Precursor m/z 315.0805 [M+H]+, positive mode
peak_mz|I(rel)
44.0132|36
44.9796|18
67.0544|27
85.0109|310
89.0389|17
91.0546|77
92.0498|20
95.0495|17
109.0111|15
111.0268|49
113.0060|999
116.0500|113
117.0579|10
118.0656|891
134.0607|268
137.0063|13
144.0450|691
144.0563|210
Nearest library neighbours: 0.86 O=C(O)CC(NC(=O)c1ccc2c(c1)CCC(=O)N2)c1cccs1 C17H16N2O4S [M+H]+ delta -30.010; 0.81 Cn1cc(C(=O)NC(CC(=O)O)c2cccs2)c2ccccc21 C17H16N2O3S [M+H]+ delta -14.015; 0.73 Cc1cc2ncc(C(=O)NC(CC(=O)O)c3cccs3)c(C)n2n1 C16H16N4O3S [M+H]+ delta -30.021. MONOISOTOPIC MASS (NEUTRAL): 314.0725. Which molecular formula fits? C16H14N2O3S. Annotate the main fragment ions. 144.0450 C9H6NO+, 118.0656 C8H8N+, 85.0109 C4H5S+. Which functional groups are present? carboxylic acid, amide, benzene ring, indole, thiophene. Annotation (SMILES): O=C(O)CC(NC(=O)c1ccc2cc[nH]c2c1)c1cccs1. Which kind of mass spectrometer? Orbitrap ID-X. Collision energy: NCE 60%.
